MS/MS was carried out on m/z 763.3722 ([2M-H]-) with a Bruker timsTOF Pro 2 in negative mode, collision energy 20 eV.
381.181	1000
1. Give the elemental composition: C22H26N2O4
2. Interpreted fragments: 381.181 C22H25N2O4-
